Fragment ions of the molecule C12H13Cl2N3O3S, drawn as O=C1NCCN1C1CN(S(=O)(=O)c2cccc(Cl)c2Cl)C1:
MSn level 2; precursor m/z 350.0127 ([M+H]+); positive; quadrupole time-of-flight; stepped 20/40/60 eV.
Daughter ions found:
mz	norm. int.
68.050	7.0
70.028	4.1
70.065	6.0
71.062	7.9
82.066	4.2
85.076	11.3
87.055	12.7
97.075	2.4
99.055	100.0
113.072	52.7
123.057	3.4
124.064	3.5
125.071	37.2
125.075	9.2
141.089	8.9
144.960	24.8
144.962	3.4
350.012	80.3
